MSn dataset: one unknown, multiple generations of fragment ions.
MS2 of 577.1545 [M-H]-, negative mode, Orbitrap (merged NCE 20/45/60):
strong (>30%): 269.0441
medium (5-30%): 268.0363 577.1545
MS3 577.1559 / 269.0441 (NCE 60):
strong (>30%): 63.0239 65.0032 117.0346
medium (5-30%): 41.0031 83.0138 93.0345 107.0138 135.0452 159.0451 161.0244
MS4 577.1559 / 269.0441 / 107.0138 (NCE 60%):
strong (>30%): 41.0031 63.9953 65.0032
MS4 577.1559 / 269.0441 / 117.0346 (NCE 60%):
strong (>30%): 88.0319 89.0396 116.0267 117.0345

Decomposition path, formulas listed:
C27H29O14-, minus C12H20O9 gives C15H9O5-, minus C9H6O3 gives C6H3O2-
C27H29O14-, minus C12H20O9 gives C15H9O5-, minus C7H4O4 gives C8H5O-
Molecular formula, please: C27H30O14
Assign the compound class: Flavonoids / Flavonoid glycosides
SMILES: CC1OC(Oc2ccc(-c3cc(=O)c4c(O)cc(OC5OC(CO)C(O)C(O)C5O)cc4o3)cc2)C(O)C(O)C1O
